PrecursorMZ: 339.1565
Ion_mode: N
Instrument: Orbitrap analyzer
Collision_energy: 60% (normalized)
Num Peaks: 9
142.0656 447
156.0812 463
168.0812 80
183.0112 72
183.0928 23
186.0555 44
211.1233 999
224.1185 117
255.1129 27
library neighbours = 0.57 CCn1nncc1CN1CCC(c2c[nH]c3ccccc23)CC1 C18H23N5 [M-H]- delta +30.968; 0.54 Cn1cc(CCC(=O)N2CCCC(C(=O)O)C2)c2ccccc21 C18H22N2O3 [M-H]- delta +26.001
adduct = [M-H]-
neutral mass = 340.1648
formula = C17H20N6O2
fragments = 211.1233 C14H15N2-, 186.0555 C11H8NO2-, 168.0812 C12H10N-, 156.0812 C11H10N-, 142.0656 C10H8N-
groups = carboxylic acid; tertiary amine; benzene ring; indole; piperidine
smiles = Cn1nnc(CN2CCC(c3c[nH]c4ccc(C(=O)O)cc34)CC2)n1
